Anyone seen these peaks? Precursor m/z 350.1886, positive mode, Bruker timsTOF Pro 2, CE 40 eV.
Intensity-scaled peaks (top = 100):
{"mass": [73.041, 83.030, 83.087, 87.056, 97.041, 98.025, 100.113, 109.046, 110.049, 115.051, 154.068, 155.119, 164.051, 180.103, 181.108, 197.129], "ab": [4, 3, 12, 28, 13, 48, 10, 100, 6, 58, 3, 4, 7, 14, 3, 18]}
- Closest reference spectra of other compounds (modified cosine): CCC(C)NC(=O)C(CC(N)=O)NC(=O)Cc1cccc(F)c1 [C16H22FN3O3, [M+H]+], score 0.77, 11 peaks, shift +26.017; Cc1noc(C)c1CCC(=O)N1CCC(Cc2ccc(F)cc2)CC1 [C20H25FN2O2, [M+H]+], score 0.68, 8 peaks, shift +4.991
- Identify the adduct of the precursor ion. [M+H]+
- Formula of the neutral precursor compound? C18H24FN3O3
- Identify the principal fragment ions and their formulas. 115.051 C4H7N2O2+, 109.046 C7H6F+, 87.056 C3H7N2O+
- Is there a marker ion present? 109.046 = fluorobenzyl
- Give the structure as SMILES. NC(=O)CC(NC(=O)Cc1cccc(F)c1)C(=O)NC1CCCCC1
